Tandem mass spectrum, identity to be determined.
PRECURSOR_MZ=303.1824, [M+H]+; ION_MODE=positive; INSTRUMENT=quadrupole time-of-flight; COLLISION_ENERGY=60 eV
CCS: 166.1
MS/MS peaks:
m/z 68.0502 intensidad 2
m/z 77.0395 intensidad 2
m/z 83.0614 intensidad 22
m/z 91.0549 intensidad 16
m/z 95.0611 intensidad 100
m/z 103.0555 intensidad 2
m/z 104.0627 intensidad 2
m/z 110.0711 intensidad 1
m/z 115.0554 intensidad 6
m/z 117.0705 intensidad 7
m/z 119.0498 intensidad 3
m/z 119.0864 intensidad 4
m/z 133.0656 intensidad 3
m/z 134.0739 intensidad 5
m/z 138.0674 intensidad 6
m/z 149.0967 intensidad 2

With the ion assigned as [M+H]+, the free molecule has mass 303.1824 - 1.0073 = 302.1751.
Filtering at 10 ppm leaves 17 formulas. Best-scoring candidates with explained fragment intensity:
C16H22N4O2 +2.8 ppm, 100%
C11H23ClN8 +5.6 ppm, 92%
C9H19FN10O +7.9 ppm, 97%
The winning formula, C16H22N4O2, shows a +2.8 ppm deviation and RDBE 8.
Explaining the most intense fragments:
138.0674 C6H8N3O+, loss of C10H15NO
119.0864 C9H11+, loss of C7H12N4O2
117.0705 C9H9+, loss of C7H14N4O2
115.0554 C9H7+, loss of C7H16N4O2
95.0611 C5H7N2+, loss of C11H16N2O2
91.0549 C7H7+, loss of C9H16N4O2; benzyl/tropylium
83.0614 C4H7N2+, loss of C12H16N2O2
Substructures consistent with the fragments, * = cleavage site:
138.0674 *C(=O)NCc1cnn(C)c1
119.0864 *CCc1ccc(C)c(*)c1
117.0705 *CCc1ccc(C)c(*)c1
115.0554 *CCc1ccc(C)c(*)c1
Identity: 1-[2-(3-methoxy-4-methylphenyl)ethyl]-3-[(1-methyl-1H-pyrazol-4-yl)methyl]urea, C16H22N4O2, structure COc1cc(CCNC(=O)NCc2cnn(C)c2)ccc1C.
